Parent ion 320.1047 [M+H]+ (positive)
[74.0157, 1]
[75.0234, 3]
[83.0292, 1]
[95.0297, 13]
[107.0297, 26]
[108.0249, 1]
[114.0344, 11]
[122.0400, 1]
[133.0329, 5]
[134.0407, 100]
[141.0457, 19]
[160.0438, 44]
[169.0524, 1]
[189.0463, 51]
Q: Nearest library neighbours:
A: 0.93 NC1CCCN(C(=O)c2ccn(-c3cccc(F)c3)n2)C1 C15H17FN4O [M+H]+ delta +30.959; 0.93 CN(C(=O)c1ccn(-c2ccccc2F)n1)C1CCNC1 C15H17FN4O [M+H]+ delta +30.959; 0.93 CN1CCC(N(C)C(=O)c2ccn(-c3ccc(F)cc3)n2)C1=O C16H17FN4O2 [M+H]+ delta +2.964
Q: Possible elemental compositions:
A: C15H14FN3O4 (+1.8 ppm), C12H21ClF3NOS (-3.2 ppm), C10H23ClNO6P (+7.1 ppm); 60 CHNOPSFCl formulas within 10 ppm
Q: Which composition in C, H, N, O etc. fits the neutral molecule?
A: C15H14FN3O4
Q: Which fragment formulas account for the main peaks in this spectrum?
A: 189.0463 C10H6FN2O+; 160.0438 C9H5FN2+; 95.0297 C6H4F+
Q: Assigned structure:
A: O=C(c1ccn(-c2ccc(F)cc2)n1)N1CCC(O)(C(=O)O)C1
Q: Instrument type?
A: Bruker timsTOF Pro 2
Q: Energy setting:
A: 60 eV
Q: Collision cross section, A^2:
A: 173.4
